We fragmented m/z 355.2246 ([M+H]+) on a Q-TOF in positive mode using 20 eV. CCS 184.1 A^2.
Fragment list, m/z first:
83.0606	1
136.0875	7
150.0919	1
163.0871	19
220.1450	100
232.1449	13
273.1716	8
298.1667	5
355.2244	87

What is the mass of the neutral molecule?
354.2168
Determine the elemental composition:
C19H26N6O
Can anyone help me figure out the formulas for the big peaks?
232.1449 C13H18N3O+, 220.1450 C12H18N3O+, 163.0871 C9H11N2O+
Hydrogen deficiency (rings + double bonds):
10
Structure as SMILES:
Cc1cnc(NCC2CCC(=O)N(C3CC3)C2c2nccn2C)nc1C
